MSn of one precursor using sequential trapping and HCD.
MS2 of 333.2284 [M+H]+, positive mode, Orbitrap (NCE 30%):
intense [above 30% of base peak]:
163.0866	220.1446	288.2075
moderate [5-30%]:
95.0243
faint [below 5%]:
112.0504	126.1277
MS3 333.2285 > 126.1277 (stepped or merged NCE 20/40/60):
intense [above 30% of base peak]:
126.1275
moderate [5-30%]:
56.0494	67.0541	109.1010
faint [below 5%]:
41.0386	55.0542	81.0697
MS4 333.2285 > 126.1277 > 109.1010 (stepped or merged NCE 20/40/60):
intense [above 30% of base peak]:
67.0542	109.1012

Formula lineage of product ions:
C18H29N4O2+ -(C10H13N3O2)-> C8H16N+ -(H3N)-> C8H13+
Formula	C18H28N4O2
Smiles	CC1(C)CCC(NC(=O)c2ccnn2C2CCCC2)(C(N)=O)CC1
